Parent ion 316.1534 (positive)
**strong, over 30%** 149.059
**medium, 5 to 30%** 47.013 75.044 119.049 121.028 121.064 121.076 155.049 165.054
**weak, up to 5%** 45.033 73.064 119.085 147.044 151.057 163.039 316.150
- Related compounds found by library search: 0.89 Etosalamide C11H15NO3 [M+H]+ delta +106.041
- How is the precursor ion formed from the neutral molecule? [M+H]+
- What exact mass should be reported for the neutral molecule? 315.1471
- Which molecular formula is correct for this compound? C18H21NO4
- Formula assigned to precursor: C18H22NO4+
- Deduced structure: COc1ccc(C2(CNC(=O)c3ccco3)CCOCC2)cc1
- Which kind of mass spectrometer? Orbitrap ID-X
- Which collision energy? 30% (normalized)
